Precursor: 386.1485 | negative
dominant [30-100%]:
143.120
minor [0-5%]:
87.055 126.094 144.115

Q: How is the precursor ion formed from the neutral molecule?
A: [M+HCOO]-
Q: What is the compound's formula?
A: C16H24ClN3O3
Q: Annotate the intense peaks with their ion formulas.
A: 143.120 C7H15N2O-; 87.055 C3H7N2O-
Q: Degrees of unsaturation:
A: 6
Q: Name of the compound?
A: N-tert-butyl-2-({[(4-chloro-2-methoxyphenyl)methyl]carbamoyl}amino)propanamide
Q: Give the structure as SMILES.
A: COc1cc(Cl)ccc1CNC(=O)NC(C)C(=O)NC(C)(C)C
Q: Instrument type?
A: Bruker timsTOF Pro 2
Q: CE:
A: 40 eV
Q: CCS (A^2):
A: 190.0
